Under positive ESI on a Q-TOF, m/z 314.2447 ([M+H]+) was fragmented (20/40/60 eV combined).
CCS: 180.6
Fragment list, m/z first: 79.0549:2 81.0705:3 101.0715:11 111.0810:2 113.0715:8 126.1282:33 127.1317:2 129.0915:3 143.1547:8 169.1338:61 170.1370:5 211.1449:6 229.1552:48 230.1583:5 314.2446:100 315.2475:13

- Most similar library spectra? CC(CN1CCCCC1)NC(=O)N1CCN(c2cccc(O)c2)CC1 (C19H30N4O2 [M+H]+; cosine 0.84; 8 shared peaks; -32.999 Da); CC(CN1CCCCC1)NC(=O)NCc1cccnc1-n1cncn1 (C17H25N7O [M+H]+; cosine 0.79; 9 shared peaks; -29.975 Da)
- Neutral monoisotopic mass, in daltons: 313.2365
- What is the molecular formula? C16H31N3O3
- 2D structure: CC(CN1CCCCC1)NC(=O)NCC1(CO)CCOCC1
